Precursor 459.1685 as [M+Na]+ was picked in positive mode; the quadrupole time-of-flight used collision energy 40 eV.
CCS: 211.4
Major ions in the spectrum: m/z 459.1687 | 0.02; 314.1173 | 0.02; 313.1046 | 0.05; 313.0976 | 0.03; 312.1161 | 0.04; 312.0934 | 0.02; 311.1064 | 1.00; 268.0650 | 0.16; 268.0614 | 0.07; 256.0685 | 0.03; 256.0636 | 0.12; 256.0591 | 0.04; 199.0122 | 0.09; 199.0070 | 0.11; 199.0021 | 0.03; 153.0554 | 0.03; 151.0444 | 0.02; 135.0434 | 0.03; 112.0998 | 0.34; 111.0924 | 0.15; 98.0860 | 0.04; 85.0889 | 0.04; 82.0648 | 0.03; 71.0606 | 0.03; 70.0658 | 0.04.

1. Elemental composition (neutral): C20H28N4O5S
2. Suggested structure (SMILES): CC(C)(C)c1nc(CN2CCCN(S(=O)(=O)c3ccc4c(c3)OCCO4)CC2)no1
